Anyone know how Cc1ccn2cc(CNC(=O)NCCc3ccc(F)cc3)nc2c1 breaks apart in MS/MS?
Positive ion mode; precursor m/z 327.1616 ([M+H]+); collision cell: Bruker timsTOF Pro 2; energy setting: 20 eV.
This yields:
[162.1035, 100%]
[145.0769, 33%]
[188.0826, 22%] = C10H10N3O+
[327.1621, 17%] = C18H20FN4O+
